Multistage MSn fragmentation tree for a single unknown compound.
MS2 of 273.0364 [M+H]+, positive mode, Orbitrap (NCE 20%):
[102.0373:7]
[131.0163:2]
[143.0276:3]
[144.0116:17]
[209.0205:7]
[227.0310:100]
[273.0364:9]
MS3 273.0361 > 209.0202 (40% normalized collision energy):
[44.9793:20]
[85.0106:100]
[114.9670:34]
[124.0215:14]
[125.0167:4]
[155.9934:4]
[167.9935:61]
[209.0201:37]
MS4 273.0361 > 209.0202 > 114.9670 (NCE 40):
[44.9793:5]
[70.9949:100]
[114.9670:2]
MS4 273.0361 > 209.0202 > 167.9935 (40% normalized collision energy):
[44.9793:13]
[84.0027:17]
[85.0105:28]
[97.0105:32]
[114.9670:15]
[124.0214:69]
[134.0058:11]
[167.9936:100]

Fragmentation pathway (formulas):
C10H13N2O3S2+ -(CH4O3)-> C9H9N2S2+ -(C2H3N)-> C7H6NS2+
Empirical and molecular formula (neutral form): C10H12N2O3S2. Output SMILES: N(C(=O)c1csc(C)n1)C1(C(=O)O)CCSC1.
